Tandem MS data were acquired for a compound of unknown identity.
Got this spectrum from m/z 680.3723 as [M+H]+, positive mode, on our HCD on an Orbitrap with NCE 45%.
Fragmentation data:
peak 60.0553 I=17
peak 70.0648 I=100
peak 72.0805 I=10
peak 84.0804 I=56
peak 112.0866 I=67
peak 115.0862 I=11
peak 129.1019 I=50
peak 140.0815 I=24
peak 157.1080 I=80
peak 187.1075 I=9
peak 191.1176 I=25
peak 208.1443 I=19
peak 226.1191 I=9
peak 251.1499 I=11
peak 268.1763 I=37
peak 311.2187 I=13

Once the [M+H]+ adduct is accounted for, M = 680.3723 - 1.0073 = 679.3650 Da.
5 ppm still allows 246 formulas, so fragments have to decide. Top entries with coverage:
C30H57N5O8S2 +0.2 ppm, 100%
C30H49N9O9 -0.4 ppm, 100%
C39H46FN7O3 +0.6 ppm, 100%
Equal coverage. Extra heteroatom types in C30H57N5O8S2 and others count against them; C30H49N9O9 stands (-0.4 ppm, RDBE 11).
Sub-formulas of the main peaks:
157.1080 C6H13N4O+, loss of C24H37N5O8
129.1019 C6H13N2O+, loss of C24H37N7O8
112.0866 C5H10N3+, loss of C25H40N6O9
84.0804 C5H10N+, loss of C25H40N8O9
70.0648 C4H8N+, loss of C26H42N8O9
Likely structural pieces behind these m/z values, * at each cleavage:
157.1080 *C(=O)C(N)CCCN=C(N)N
84.0804 *C(*)CCCCN
70.0648 *CCCCN
How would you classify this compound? Carboxylic acids and derivatives / Amino acids, peptides, and analogues
The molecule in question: Thymopentin (C30H49N9O9), SMILES CC(C)C(NC(=O)C(CC(=O)O)NC(=O)C(CCCCN)NC(=O)C(N)CCCN=C(N)N)C(=O)NC(Cc1ccc(O)cc1)C(=O)O.
